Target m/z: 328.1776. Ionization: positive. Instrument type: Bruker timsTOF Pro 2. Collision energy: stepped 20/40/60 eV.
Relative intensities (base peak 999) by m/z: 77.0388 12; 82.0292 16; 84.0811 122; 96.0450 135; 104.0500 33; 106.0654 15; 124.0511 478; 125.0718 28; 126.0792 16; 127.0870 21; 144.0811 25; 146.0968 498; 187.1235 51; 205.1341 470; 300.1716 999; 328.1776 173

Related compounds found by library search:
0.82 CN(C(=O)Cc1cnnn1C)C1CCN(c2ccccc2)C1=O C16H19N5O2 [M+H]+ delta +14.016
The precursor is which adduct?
[M+H]+
Deduce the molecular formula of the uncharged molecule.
C17H21N5O2
Fragment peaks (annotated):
205.1341 C12H17N2O+, 187.1235 C12H15N2+, 146.0968 C10H12N+, 124.0511 C5H6N3O+, 104.0500 C7H6N+, 96.0450 C5H6NO+, 84.0811 C5H10N+
Q: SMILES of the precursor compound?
n1ncc(CC(=O)N(C)C2CCCN(c3ccccc3)C2=O)n1C
